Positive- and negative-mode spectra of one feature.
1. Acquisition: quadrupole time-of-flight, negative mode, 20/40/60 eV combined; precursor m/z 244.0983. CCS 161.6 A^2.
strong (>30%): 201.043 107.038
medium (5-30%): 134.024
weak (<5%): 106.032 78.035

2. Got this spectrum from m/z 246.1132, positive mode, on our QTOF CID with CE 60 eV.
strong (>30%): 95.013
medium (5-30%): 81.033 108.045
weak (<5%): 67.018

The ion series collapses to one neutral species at 245.1056 from 244.0983 as [M-H]-; 245.1059 from 246.1132 as [M+H]+.
{"formula": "C14H15NO3", "fragments": "from the [M-H]- precursor, 201.043 C11H7NO3-; 134.024 C7H4NO2-; 107.038 C6H5NO-; 106.032 C6H4NO-", "smiles": "CC(C)Oc1ccc(NC(=O)c2ccoc2)cc1"}
